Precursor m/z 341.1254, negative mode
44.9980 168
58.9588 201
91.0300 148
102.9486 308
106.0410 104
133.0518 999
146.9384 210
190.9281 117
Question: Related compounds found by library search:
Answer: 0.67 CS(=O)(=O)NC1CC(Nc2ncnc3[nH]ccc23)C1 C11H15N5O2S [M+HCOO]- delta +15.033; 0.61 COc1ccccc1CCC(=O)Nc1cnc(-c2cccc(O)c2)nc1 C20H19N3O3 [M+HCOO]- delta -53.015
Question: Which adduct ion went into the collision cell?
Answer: [M-H]-
Question: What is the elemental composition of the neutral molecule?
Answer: C17H18N4O4
Question: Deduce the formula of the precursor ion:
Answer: C17H17N4O4-
Question: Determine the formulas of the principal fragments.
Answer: 133.0518 C6H5N4-
Question: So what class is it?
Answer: Nucleosides, nucleotides, and analogues / Pyrrolopyrimidine nucleosides and nucleotides
Question: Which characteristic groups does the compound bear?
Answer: alcohol; benzene ring; pyrimidine
Question: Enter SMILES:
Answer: Nc1ncnc2c1ccn2C1OC(C(O)c2ccccc2)C(O)C1O
Question: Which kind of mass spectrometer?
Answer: Orbitrap ID-X, MSn scans merged into one pseudo-MS2
Question: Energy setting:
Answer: NCE 20/30/40/60 merged
